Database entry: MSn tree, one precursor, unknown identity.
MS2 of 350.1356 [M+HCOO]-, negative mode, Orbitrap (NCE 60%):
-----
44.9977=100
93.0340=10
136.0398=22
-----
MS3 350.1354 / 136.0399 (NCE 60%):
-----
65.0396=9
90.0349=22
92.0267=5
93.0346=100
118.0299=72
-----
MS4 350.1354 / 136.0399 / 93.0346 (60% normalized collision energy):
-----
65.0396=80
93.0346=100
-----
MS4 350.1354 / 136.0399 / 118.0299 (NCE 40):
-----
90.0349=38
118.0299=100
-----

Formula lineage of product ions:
C16H20N3O6-, minus C9H14N2O4 gives C7H6NO2-, minus CHNO gives C6H5O-
C16H20N3O6-, minus C9H14N2O4 gives C7H6NO2-, minus H2O gives C7H4NO-
{"formula": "C15H19N3O4", "smiles": "N1CCC(C)C(NC(=O)COc2ccc(C(N)=O)cc2)C1=O"}
